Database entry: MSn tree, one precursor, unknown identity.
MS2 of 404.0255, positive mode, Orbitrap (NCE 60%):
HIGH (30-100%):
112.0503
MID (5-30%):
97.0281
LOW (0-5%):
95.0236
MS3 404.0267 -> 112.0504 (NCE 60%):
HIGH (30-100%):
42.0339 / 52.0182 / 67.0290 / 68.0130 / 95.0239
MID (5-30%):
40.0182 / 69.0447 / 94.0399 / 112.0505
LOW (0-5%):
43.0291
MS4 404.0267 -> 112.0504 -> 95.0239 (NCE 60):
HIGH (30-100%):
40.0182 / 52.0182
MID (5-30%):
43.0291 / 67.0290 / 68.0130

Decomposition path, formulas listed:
C9H16N3O11P2+ -(C5H10O10P2)-> C4H6N3O+ -(H3N)-> C4H3N2O+
Selected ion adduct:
[M+H]+
Molecular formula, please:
C9H15N3O11P2
Class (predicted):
Pyrimidine ribonucleotides
Putative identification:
Cytidine 5'-diphosphate
Predicted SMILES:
Nc1ccn(C2OC(COP(=O)(O)OP(=O)(O)O)C(O)C2O)c(=O)n1
Family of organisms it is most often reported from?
Hominidae
